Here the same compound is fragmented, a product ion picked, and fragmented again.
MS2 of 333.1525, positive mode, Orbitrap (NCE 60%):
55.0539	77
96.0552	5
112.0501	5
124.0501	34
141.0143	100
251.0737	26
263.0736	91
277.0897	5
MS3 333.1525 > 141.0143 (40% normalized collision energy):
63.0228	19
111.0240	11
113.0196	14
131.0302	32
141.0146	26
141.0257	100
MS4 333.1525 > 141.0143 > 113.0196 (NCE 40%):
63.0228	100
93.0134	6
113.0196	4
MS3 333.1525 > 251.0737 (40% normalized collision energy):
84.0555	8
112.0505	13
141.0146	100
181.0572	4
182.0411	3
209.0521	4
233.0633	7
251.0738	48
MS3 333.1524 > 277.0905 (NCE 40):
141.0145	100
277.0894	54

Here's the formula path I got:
C17H19F2N4O+ -(C10H16N4)-> C7H3F2O+ -(CO)-> C6H3F2+
C17H19F2N4O+ -(C6H10)-> C11H9F2N4O+
C17H19F2N4O+ -(C4H8)-> C13H11F2N4O+
Selected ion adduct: [M+H]+
Formula: C17H18F2N4O
What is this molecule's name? N-[2-(AZEPAN-1-YL)PYRIMIDIN-5-YL]-2,5-DIFLUOROBENZAMIDE
Proposed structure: C1CCCCCN1c1ncc(NC(=O)c2cc(F)ccc2F)cn1
